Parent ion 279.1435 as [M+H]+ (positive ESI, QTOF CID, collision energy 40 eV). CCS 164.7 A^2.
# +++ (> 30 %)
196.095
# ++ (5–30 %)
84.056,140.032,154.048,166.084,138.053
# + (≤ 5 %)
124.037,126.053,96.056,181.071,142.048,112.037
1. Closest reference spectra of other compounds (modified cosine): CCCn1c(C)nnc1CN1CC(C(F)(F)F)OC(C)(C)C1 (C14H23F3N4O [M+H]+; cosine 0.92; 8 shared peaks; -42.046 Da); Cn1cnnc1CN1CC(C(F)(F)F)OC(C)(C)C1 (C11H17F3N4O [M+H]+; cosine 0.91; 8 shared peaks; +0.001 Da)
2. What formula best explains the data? C11H17F3N4O
3. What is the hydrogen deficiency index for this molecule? 4
4. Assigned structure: Cn1nncc1CN1CC(C(F)(F)F)OC(C)(C)C1
